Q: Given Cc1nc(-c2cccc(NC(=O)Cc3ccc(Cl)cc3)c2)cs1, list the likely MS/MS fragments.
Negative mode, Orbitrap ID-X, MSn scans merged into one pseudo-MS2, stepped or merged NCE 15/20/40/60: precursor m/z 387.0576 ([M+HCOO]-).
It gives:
  Peak m/z  rel. int.      label
--------------------------------
   341.052        496 C18H14ClN2OS-
   215.029         29 C11H7N2OS-
   125.016        999    C7H6Cl-
    44.998         62
